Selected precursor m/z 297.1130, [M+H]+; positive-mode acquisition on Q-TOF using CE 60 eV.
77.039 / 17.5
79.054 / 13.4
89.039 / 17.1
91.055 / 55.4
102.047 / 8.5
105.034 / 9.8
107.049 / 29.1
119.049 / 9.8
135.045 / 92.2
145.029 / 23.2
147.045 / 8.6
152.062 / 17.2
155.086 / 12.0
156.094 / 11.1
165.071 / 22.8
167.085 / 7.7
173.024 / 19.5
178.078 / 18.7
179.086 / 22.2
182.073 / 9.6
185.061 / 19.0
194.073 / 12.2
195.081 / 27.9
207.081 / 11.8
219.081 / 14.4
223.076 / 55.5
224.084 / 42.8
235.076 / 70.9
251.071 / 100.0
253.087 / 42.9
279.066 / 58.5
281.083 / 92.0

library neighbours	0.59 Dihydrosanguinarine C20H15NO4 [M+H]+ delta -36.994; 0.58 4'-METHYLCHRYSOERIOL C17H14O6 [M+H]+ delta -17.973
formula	C18H16O4
fragments	281.083 C17H13O4+, 251.071 C16H11O3+, 135.045 C8H7O2+
diagnostic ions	77.039 = phenyl
class	Flavonoids
smiles	COc1ccc(-c2cc(=O)c3cc(C)ccc3o2)cc1OC
